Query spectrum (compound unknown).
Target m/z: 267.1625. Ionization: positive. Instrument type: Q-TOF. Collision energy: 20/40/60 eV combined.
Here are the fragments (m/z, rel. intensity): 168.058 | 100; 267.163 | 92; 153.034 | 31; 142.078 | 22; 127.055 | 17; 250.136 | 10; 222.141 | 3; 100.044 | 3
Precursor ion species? [M+H]+. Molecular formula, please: C13H19FN4O. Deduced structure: C1(C(N)=O)CCCCC1Nc1ncnc(CC)c1F.
